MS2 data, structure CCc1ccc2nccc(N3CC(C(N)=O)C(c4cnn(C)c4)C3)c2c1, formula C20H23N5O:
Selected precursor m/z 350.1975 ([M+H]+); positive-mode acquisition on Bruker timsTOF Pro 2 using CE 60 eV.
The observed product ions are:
Ion m/z = 95.061 129.058 142.066 143.073 155.062 156.069 157.089 168.071 169.077 170.085 173.108 183.091 185.108 211.123 263.129
I(rel) = 3.1 14.1 5.2 23.7 6.7 100.0 12.5 3.2 12.9 30.4 3.7 4.4 54.2 4.6 5.0
ann = [C5H7N2+] [C9H7N+] [C10H8N+] [C10H9N+] [C10H7N2+] [C10H8N2+] [C11H11N+] - [C11H9N2+] [C11H10N2+] [C11H13N2+] [C12H11N2+] [C12H13N2+] [C14H15N2+] [C16H15N4+]
